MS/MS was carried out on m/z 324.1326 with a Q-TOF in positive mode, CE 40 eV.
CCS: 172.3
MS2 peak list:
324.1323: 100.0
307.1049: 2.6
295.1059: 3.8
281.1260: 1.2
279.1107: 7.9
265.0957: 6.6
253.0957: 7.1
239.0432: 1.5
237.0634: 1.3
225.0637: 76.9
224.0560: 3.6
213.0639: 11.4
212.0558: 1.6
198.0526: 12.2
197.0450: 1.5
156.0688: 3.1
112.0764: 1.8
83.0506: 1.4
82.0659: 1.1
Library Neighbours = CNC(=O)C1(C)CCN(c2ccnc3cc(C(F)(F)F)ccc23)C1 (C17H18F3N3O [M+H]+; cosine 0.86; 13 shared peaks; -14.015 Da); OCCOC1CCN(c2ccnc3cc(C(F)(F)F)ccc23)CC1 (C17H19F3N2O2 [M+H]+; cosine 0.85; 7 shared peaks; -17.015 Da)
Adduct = [M+H]+
Candidate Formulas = C11H22FN5OS2 (+1.1 ppm), C16H16F3N3O (+2.4 ppm), C13H18ClN7O (-2.5 ppm), C14H21F3NO2P (-2.7 ppm); 42 CHNOPSFCl formulas within 10 ppm
Formula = C16H16F3N3O
Fragments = 225.0637 C11H8F3N2+; 213.0639 C10H8F3N2+; 198.0526 C10H7F3N+
Smiles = CC1CN(c2ccnc3cc(C(F)(F)F)ccc23)CC1C(N)=O
